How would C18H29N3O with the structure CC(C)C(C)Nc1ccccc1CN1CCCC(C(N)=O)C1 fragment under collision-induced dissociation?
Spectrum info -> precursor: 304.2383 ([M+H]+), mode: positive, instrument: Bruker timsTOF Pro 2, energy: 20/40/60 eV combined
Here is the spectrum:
STRONG [> 30 %] at m/z 176.145 [C12H18N+].
MEDIUM [5–30 %] at m/z 106.066 [C7H8N+]	132.082 [C9H10N+]	146.097 [C10H12N+].
WEAK [≤ 5 %] at m/z 108.081 [C7H10N+]	118.066 [C8H8N+]	161.121 [C11H15N+].
Ion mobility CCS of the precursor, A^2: 171.0
